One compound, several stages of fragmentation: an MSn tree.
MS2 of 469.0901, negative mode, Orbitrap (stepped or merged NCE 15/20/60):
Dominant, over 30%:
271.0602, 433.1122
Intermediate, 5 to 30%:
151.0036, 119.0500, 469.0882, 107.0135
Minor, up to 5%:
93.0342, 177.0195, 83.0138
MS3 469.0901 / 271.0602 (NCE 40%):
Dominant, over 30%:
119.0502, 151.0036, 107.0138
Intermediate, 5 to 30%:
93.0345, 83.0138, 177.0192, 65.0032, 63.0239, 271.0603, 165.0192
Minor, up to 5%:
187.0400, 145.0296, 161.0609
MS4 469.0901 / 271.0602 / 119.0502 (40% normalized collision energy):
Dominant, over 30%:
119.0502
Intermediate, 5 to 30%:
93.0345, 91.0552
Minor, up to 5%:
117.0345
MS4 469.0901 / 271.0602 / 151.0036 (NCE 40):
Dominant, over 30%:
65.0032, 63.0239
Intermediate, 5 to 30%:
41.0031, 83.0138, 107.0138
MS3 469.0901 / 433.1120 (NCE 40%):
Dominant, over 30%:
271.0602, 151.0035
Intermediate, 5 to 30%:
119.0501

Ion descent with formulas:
C21H22ClO10-, minus C6H11ClO5 gives C15H11O5-, minus C7H4O4 gives C8H7O-
C21H22ClO10-, minus C6H11ClO5 gives C15H11O5-, minus C8H8O gives C7H3O4-
C21H22ClO10-, minus ClH gives C21H21O10-
Adduct	[M+Cl]-
Formula	C21H22O10
Smiles	O=C1CC(c2ccc(O)cc2)Oc2cc(OC3OC(CO)C(O)C(O)C3O)cc(O)c21
Name	Prunin
